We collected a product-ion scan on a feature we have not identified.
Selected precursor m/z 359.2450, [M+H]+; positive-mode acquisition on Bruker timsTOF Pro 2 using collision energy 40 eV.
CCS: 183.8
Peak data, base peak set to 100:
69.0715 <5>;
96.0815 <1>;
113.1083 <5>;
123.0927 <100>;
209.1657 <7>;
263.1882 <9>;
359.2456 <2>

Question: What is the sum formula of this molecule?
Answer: C20H30N4O2
Question: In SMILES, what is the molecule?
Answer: Cc1n[nH]c(C)c1C(C)C(=O)N1CC2CCC(C1)N2C(=O)C1(C)CCC1
